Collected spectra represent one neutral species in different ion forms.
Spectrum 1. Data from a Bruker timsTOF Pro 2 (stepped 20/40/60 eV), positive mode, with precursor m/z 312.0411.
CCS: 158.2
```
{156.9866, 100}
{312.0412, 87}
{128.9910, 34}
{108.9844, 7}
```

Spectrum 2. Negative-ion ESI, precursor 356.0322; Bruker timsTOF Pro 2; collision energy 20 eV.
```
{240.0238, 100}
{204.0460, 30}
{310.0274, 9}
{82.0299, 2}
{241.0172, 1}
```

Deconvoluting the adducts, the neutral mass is 311.0338 from 312.0411 as [M+H]+, 311.0340 from 356.0322 as [M+HCOO]-.
formula: C12H10ClF4NO2
fragments: from the [M+HCOO]- precursor, 310.0274 C12H9ClF4NO2-, 240.0238 C11H8ClFNO2-, 204.0460 C11H7FNO2-
smiles: O=C(c1ccc(F)cc1Cl)N1CCC(O)(C(F)(F)F)C1
